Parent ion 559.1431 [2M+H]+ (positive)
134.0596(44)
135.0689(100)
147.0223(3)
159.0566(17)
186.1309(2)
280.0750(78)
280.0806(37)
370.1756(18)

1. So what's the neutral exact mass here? 279.0678
2. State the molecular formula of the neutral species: C12H13N3O3S
3. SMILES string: Cc1[nH]ncc1S(=O)(=O)N1CCOc2ccccc21
4. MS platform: Bruker timsTOF Pro 2
5. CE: 40 eV
6. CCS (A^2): 221.8
